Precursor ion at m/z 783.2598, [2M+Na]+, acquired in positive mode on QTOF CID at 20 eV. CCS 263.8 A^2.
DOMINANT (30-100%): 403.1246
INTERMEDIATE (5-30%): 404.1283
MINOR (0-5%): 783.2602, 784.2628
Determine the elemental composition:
C19H19F3N2O3
